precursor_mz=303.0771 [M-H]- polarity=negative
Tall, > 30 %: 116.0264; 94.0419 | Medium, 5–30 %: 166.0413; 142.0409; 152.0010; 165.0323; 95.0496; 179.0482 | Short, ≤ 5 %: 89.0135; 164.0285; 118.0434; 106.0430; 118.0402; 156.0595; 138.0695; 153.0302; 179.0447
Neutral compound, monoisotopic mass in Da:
304.0839
Possible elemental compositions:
C10H16N4O5S (+0.8 ppm), C14H16F3O2P (+1.2 ppm), C13H13ClN6O (+1.4 ppm), C8H18FN2O7P (+2.7 ppm), C15H19ClF2S (-6.7 ppm); 62 CHNOPSFCl formulas within 10 ppm
Assigned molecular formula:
C13H13ClN6O
Identify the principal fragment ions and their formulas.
166.0413 C10H4N3-; 152.0010 C6H3ClN3-; 142.0409 C8H4N3-; 94.0419 C4H4N3-; 89.0135 C5HN2-
Best-matching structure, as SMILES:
COC1CN(c2ncc(C#N)cc2Cl)CC1c1c[nH]nn1
MS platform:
Bruker timsTOF Pro 2
Collision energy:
60 eV
CCS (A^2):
174.1
